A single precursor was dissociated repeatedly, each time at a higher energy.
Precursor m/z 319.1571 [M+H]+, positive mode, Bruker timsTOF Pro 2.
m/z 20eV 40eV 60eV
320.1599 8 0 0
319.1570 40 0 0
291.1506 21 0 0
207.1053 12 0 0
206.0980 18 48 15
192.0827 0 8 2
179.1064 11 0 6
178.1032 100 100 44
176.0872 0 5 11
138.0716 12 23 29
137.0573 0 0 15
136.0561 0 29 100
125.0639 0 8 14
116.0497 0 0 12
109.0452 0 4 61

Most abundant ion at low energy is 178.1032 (C11H13FN+); at high energy it is 136.0561 (C8H7FN+).
- Give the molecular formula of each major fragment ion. 206.0980 C12H13FNO+, 178.1032 C11H13FN+, 176.0872 C11H11FN+, 138.0716 C8H9FN+, 136.0561 C8H7FN+, 125.0639 C7H8FN+, 116.0497 C8H6N+, 109.0452 C7H6F+
- MolecularFormula: C16H19FN4O2
- Proposed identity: 1-(2-fluoro-5-methylphenyl)-3-[4-(2-hydroxyethyl)-1H-1,2,3-triazol-1-yl]piperidin-2-one
- Structure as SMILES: Cc1ccc(F)c(N2CCCC(n3cc(CCO)nn3)C2=O)c1
